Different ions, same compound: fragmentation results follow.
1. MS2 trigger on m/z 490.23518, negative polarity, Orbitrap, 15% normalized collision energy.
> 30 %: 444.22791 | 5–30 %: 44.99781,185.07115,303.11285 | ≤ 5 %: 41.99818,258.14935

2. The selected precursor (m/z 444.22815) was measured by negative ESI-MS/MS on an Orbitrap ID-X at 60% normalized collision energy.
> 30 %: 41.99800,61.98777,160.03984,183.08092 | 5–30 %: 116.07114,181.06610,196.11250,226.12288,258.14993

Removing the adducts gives 445.2370 from 490.23518 as [M+HCOO]-, 445.2354 from 444.22815 as [M-H]-.
Formula: C27H31N3O3
Fragments: from the [M-H]- precursor, 258.14993 C16H20NO2-; 196.11250 C14H14N-; 183.08092 C13H11O-; 160.03984 C9H6NO2-; 41.99800 CNO-
Class: Organoheterocyclic compounds > Isoquinolines and derivatives > Isoquinolones and derivatives
Smiles: COCCN1C(=O)c2ccccc2C(C(=O)NCCc2c[nH]c3ccccc23)C12CCCC2
